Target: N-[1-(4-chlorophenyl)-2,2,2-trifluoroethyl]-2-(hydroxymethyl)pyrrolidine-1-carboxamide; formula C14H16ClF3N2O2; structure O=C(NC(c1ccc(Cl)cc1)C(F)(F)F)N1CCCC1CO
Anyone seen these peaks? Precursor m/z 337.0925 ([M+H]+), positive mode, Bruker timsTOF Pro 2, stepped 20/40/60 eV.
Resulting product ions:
84.081 300
85.065 38
102.092 755
128.071 83
143.007 194
193.003 139
319.084 124
337.094 999
